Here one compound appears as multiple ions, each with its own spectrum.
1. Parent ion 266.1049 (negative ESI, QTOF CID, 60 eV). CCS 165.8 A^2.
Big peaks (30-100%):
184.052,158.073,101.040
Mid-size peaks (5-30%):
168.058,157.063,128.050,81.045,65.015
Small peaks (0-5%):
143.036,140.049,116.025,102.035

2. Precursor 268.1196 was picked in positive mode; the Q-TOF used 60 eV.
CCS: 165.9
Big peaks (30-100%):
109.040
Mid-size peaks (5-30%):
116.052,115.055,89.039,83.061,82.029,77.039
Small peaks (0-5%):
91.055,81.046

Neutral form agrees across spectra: 267.1122 from 266.1049 as [M-H]-, 267.1123 from 268.1196 as [M+H]+.
Q: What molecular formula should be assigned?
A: C14H13N5O
Q: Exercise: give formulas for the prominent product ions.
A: from the [M-H]- precursor, 184.052 C10H6N3O-; 168.058 C10H6N3-; 158.073 C9H8N3-; 128.050 C9H6N-; 81.045 C4H5N2-
Q: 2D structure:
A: Cn1cc(C(=O)Nc2cc(-c3ccccc3)n[nH]2)cn1
